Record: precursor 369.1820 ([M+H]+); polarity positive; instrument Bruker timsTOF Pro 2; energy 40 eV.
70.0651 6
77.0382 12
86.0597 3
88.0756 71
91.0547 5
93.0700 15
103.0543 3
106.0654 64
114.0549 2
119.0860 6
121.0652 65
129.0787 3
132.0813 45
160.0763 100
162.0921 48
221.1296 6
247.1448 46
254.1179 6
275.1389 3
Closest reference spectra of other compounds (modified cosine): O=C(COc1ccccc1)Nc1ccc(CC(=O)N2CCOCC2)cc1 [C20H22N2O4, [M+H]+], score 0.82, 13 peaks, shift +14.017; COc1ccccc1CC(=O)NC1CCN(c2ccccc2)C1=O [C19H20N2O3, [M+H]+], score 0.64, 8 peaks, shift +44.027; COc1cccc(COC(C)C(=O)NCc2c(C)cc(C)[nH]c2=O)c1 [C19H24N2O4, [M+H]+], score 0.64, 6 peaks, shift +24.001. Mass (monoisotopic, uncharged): 368.1736. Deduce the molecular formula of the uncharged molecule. C21H24N2O4. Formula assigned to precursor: C21H25N2O4+. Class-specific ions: 77.0382 = phenyl. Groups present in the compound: amide; benzene ring; morpholine. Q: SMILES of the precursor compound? CC(Oc1ccccc1)C(=O)Nc1ccc(CC(=O)N2CCOCC2)cc1.
